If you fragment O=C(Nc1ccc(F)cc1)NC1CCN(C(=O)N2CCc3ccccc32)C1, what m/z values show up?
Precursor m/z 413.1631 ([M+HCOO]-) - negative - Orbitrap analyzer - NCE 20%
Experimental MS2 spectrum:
m/z 110.0406 = 999 [C6H5FN-], 367.1572 = 851 [C20H20FN4O2-], 248.0833 = 216, 44.9977 = 84
